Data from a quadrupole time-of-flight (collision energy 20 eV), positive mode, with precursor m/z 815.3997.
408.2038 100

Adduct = [2M+H]+
Neutral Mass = 407.1957
Formula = C22H25N5O3
Precursor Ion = C44H51N10O6+
